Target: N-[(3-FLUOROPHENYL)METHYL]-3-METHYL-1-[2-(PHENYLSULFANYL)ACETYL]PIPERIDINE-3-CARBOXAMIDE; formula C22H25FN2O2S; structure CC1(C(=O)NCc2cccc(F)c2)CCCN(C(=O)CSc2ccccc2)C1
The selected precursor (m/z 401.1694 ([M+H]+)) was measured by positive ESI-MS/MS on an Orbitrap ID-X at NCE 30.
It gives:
high (> 30 %): 98.0962 248.1108 251.1558 | mid (5–30 %): 109.0446 125.1072 126.0913 233.1454 383.1595 401.1705
